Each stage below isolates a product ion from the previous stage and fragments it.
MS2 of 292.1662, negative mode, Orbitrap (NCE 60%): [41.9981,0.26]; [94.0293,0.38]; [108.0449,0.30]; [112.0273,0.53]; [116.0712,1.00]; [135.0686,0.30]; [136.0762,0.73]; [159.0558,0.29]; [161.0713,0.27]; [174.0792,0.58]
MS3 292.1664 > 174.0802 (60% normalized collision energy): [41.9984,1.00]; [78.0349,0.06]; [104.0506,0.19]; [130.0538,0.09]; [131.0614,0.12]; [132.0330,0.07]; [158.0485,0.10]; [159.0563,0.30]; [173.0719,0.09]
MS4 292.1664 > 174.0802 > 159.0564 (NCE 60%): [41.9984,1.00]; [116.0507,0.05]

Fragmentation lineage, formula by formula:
C15H22N3O3- -(C5H12NO2)-> C10H10N2O- -(CH3)-> C9H7N2O-
- How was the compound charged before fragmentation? [M-H]-
- Which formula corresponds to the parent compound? C15H23N3O3
- Top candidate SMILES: CNC(=O)C(NC(=O)c1ccc(C(C)C)[nH]c1=O)C(C)C
